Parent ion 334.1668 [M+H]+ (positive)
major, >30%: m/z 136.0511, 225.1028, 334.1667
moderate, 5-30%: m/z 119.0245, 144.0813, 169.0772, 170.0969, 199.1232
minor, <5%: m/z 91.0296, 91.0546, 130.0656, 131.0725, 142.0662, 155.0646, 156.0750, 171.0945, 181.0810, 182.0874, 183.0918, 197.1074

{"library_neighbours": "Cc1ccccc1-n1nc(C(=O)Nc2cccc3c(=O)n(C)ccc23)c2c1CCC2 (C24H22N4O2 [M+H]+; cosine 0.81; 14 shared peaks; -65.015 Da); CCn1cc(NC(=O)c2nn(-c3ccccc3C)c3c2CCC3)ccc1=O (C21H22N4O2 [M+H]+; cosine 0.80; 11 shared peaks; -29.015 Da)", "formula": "C19H19N5O", "smiles": "C1Cc2c(C(=O)Nc3ccc(N)nc3)nn(-c3ccccc3C)c2C1", "instrument": "Bruker timsTOF Pro 2", "collision_energy": "stepped 20/40/60 eV", "ccs": "193.7"}
